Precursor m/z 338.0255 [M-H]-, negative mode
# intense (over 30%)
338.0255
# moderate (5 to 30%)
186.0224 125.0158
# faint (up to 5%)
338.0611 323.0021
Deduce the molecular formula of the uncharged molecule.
C15H14ClNO4S
Predicted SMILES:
c1(CC(=O)NS(=O)(=O)c2ccc(OC)cc2)ccc(Cl)cc1
Instrument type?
Orbitrap ID-X
Collision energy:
NCE 20%
